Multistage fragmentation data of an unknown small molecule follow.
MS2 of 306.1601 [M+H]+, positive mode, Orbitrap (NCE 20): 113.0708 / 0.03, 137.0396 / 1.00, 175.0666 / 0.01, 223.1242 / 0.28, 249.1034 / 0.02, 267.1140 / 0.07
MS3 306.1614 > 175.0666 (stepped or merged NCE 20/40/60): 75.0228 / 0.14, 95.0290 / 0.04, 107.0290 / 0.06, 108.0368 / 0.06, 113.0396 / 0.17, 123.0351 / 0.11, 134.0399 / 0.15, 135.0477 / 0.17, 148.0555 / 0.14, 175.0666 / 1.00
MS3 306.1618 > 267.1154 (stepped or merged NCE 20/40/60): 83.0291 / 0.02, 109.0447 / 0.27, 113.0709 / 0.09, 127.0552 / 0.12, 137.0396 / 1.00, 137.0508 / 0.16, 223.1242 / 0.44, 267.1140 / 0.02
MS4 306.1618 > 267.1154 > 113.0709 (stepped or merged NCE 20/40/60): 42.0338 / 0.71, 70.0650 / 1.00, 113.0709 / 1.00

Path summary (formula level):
C16H21FN3O2+ -(C6H13NO2)-> C10H8FN2+
C16H21FN3O2+ -(H7O2)-> C16H14FN3+
1. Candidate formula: C16H20FN3O2
2. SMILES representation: Cc1ccc(C(=O)N2CCN(C(=O)NC3CC3)CC2)cc1F
